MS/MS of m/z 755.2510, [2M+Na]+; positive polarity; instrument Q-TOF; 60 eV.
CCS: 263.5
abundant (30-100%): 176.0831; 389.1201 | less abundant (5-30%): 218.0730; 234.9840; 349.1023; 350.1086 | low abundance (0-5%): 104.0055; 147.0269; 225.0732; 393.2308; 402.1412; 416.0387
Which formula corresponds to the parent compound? C17H17F3N4O2. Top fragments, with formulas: 218.0730 C11H9FN3O+. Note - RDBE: 10. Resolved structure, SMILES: C(F)(F)Oc1cccc(F)c1CNC(=O)c1ccc(N2CCCC2)nn1.
